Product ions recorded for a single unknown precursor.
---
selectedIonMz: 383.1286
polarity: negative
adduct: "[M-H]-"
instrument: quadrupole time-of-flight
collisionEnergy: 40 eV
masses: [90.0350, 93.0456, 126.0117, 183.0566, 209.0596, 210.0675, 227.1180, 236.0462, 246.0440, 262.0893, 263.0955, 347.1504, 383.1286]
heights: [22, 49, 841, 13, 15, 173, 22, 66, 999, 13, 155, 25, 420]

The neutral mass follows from [M-H]- as 383.1286 + 1.0073 = 384.1359 Da.
Formula: C20H21ClN4O2, +1.5 ppm, RDBE 12 (one of 128 candidates at 10 ppm).
Fragment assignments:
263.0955 C14H16ClN2O-, loss of C6H4N2O
246.0440 C12H9ClN3O-, loss of C8H11NO
236.0462 C13H6N3O2-, loss of C7H14ClN
210.0675 C12H8N3O-, loss of C8H12ClNO
126.0117 C6H5ClN-, loss of C14H15N3O2
93.0456 C5H5N2-, loss of C15H15ClN2O2
Structure: O=C(Nc1cccnc1)c1ccc(NC(=O)C2CC23CCNCC3)cc1Cl (C20H21ClN4O2).
